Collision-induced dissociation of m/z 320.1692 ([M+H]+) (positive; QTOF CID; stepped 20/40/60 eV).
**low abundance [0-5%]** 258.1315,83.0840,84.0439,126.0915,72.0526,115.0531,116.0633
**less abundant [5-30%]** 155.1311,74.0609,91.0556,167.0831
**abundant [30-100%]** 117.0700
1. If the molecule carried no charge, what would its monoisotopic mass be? 319.1606
2. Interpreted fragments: 155.1311 C9H17NO+; 117.0700 C9H9+; 74.0609 C3H8NO+
3. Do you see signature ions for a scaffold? 91.0556 = benzyl/tropylium
4. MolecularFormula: C18H25NO2S
5. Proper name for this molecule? N-cyclohexyl-2-(3-phenylprop-2-ene-1-sulfinyl)propanamide
6. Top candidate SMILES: C(=CCS(=O)C(C)C(=O)NC1CCCCC1)c1ccccc1
